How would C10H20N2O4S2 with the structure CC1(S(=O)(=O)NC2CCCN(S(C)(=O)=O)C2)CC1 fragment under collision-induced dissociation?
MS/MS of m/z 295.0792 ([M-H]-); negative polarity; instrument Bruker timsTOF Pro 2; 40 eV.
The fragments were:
64.971 [0.02] HO2S-, 75.987 [0.03] CH2NOS-, 78.986 [0.03] CH3O2S-, 79.982 [0.04] H2NO2S-, 119.017 [0.03] C4H7O2S-, 134.028 [0.15] C4H8NO2S-, 145.044 [0.06] C5H9N2OS-, 163.055 [0.79] C5H11N2O2S-, 177.070 [0.03] C6H13N2O2S-, 217.102 [1.00] C9H17N2O2S-
CCS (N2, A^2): 161.6
